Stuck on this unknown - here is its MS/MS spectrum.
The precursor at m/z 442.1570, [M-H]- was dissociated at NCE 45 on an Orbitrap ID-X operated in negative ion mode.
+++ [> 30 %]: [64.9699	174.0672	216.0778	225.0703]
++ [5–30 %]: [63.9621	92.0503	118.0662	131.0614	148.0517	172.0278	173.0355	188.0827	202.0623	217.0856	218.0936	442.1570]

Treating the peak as [M-H]- leaves a neutral of 442.1570 + 1.0073 = 443.1643 Da.
Mass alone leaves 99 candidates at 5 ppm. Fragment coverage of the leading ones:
C19H30N3O5PS -0.2 ppm, 100%
C20H30ClN3O4S -0.6 ppm, 100%
C21H25N5O4S +3.5 ppm, 100%
Parsimony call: C21H25N5O4S (+3.5 ppm, RDBE 12) beats C19H30N3O5PS, which covers the fragments equally but needs more heteroatom kinds.
Explaining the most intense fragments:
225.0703 C10H13N2O2S-, loss of C11H11N3O2
218.0936 C11H12N3O2-, loss of C10H12N2O2S
217.0856 C11H11N3O2-, loss of C10H13N2O2S
216.0778 C11H10N3O2-, loss of C10H14N2O2S
188.0827 C10H10N3O-, loss of C11H14N2O3S
174.0672 C9H8N3O-, loss of C12H16N2O3S
64.9699 HO2S-, loss of C21H23N5O2
Annotation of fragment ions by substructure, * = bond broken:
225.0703 *S(=O)(=O)N1CCN(c2ccccc2)CC1
218.0936 *c1cc(-c2[nH]ncc2C(=O)N(C)C)oc1C
217.0856 *c1cc(-c2[nH]ncc2C(=O)N(C)C)oc1C
216.0778 *c1cc(-c2[nH]ncc2C(=O)N(C)C)oc1C
Record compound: N,N-DIMETHYL-5-{5-METHYL-4-[(4-PHENYLPIPERAZIN-1-YL)SULFONYL]FURAN-2-YL}-1H-PYRAZOLE-4-CARBOXAMIDE [C21H25N5O4S] C1CN(S(=O)(=O)c2cc(-c3[nH]ncc3C(=O)N(C)C)oc2C)CCN1c1ccccc1
